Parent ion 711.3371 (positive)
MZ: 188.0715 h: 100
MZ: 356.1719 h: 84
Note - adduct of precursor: [2M+H]+. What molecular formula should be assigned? C18H21N5O3. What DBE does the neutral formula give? 11. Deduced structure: CN1C(=O)CCc2cc(C(=O)N3CCCCC3c3nc(=O)[nH][nH]3)ccc21. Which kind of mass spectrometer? Bruker timsTOF Pro 2. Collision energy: stepped 20/40/60 eV. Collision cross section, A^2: 267.6.
